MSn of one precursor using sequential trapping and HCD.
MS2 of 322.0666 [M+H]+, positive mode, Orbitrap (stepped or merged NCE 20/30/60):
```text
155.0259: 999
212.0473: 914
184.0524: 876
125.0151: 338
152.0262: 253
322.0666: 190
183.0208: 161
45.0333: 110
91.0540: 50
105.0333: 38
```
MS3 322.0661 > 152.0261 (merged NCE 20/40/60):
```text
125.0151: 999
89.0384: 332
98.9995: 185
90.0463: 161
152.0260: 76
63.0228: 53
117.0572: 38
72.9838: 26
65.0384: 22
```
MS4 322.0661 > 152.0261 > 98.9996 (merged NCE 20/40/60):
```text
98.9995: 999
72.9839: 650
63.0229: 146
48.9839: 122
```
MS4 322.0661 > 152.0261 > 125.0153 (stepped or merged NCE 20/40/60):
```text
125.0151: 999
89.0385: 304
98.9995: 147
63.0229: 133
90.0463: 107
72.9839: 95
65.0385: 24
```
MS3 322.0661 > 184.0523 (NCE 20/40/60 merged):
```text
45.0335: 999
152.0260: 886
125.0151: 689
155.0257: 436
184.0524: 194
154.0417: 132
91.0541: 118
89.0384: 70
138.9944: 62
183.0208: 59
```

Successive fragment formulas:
C16H17ClNO2S+ -(C8H10O2S)-> C8H7ClN+ -(C3H3N)-> C5H4Cl+
C16H17ClNO2S+ -(C8H10O2S)-> C8H7ClN+ -(CHN)-> C7H6Cl+
C16H17ClNO2S+ -(C7H6OS)-> C9H11ClNO+
{"formula": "C16H16ClNO2S", "class": "Organic acids and derivatives > Carboxylic acids and derivatives > Amino acids, peptides, and analogues", "smiles": "COC(=O)C(c1ccccc1Cl)N1CCc2ccsc2C1"}
